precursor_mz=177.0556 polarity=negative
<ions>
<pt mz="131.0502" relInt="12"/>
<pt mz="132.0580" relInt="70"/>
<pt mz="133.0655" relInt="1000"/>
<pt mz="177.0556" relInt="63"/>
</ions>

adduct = [M-H]-
formula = C10H10O3
fragments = 133.0655 C9H9O-, 132.0580 C9H8O-
np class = Polyketides > Cyclic polyketides
groups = lactone; phenol; benzene ring
smiles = CCC1OC(=O)c2cc(O)ccc21
name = 3-ethyl-6-hydroxyphthalide
reported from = Curvularia lunata
instrument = Orbitrap ID-X
collision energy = 30% (normalized)
